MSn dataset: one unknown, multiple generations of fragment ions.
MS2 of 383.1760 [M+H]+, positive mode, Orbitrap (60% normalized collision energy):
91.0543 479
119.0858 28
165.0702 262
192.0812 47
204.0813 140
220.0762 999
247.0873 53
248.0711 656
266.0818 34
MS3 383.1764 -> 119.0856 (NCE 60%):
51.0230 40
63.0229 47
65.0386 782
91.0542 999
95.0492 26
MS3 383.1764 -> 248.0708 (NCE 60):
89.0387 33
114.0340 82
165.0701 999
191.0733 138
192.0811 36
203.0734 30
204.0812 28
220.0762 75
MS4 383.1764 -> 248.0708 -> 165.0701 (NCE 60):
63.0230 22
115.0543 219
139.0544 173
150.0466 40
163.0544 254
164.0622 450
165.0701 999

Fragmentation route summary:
C25H23N2O2+ -(C16H12N2O2)-> C9H11+
C25H23N2O2+ -(C9H13N)-> C16H10NO2+
1. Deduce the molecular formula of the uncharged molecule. C25H22N2O2
2. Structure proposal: CCC(NC(=O)c1c(O)c(-c2ccccc2)nc2ccccc12)c1ccccc1
